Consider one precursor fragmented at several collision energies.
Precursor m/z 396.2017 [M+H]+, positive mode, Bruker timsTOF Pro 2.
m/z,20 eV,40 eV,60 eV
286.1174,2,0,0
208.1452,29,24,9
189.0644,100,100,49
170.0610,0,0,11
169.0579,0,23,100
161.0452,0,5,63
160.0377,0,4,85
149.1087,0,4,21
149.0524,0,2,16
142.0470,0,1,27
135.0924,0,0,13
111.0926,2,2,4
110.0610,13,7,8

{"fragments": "208.1452 C11H18N3O+; 189.0644 C8H8F3N2+; 160.0377 C7H5F3N+; 110.0610 C6H8NO+", "formula": "C19H24F3N5O", "smiles": "Cc1nn(C)c(C)c1C1C(CNCc2ncccc2C(F)(F)F)CC(=O)N1C"}
